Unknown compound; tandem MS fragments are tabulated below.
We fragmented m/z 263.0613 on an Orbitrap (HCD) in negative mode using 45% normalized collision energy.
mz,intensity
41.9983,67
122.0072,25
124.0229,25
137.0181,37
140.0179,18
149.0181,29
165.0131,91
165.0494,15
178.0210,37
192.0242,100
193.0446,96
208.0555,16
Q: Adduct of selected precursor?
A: [M-H]-
Q: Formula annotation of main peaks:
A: 208.0555 C9H10N3OS-, 193.0446 C9H9N2OS-, 192.0242 C8H6N3OS-, 178.0210 C8H6N2OS-, 165.0494 C8H9N2S-, 149.0181 C7H5N2S-, 41.9983 CNO-
Q: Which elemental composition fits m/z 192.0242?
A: C8H6N3OS-
Q: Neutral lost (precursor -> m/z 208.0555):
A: C2HNO
Q: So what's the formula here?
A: C11H12N4O2S
Q: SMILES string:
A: NC(=O)CCNC(=O)c1ccc2nc(N)sc2c1
